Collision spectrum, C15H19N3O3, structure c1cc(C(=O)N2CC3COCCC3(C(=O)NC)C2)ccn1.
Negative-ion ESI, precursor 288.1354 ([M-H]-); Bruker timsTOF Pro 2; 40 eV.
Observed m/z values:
ProductMz,norm. int.,Annotation
78.0346,100,C5H4N-
82.0311,12,C4H4NO-
121.0400,75,C6H5N2O-
134.0746,4,
183.0938,7,
201.1019,10,C12H13N2O-
213.1037,20,C13H13N2O-
231.1114,11,C13H15N2O2-
CCS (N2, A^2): 170.5
